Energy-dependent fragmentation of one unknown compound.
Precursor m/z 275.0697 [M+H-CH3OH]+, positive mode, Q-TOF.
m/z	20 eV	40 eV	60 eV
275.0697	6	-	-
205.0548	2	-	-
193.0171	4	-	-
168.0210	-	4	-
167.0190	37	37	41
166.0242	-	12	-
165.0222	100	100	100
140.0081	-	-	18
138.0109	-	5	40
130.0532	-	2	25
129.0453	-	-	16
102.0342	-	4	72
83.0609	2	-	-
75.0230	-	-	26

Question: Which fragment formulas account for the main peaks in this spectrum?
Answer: 165.0222 C8H6ClN2+; 130.0532 C8H6N2+; 129.0453 C8H5N2+; 102.0342 C7H4N+
Question: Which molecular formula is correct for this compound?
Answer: C14H15ClN4O2
Question: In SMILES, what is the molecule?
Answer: COC(C)(C)c1noc(Cc2c[nH]c3nccc(Cl)c23)n1
